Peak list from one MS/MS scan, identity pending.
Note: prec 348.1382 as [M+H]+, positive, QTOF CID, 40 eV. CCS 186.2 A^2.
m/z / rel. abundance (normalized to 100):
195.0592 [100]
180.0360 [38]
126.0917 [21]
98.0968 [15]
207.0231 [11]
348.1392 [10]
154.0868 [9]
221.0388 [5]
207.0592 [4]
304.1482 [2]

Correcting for [M+H]+, the parent compound comes out at 348.1382 - 1.0073 = 347.1309 Da.
72 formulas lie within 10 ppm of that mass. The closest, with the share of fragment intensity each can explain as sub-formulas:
C17H21N3O3S +1.6 ppm, 100%
C16H23ClFNO4 +2.8 ppm, 100%
C15H23FNO5P +3.3 ppm, 100%
Result: C17H21N3O3S (+1.6 ppm, RDBE 9). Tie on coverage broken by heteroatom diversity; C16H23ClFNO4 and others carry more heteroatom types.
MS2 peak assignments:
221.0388 C10H9N2O2S+, loss of C7H13NO
207.0592 C10H11N2OS+, loss of C7H11NO2
195.0592 C9H11N2OS+, loss of C8H11NO2
180.0360 C8H8N2OS+, loss of C9H14NO2
154.0868 C8H12NO2+, loss of C9H10N2OS
126.0917 C7H12NO+, loss of C10H10N2O2S
98.0968 C6H12N+, loss of C11H10N2O3S
Annotated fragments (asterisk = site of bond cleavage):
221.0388 *C(=O)Nc1cc2sc(C)nc2cc1OC
207.0592 *CC(=O)Nc1cc2sc(C)nc2cc1*
195.0592 *Nc1cc2sc(C)nc2cc1OC
154.0868 *C(=O)CN1CCCCCC1=O
Assigned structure COc1cc2nc(C)sc2cc1NC(=O)CN1CCCCCC1=O; molecular formula C17H21N3O3S.
